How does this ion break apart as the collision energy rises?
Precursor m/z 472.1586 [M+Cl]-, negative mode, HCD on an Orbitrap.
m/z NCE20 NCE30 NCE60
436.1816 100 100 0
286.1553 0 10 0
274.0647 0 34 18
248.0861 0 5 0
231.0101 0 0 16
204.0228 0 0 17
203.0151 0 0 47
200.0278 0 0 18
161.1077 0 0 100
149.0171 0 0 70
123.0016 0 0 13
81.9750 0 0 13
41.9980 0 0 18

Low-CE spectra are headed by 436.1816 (C23H26N5O2S-); high-CE spectra are headed by 161.1077 (C10H13N2-).
1. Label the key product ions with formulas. 436.1816 C23H26N5O2S-; 286.1553 C16H20N3O2-; 161.1077 C10H13N2-; 149.0171 C7H5N2S-; 41.9980 CNO-
2. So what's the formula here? C23H27N5O2S
3. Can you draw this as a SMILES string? CCCC(NC(=O)c1cnc2snc(C)c2c1)C(=O)Nc1cccc(N2CCCC2)c1
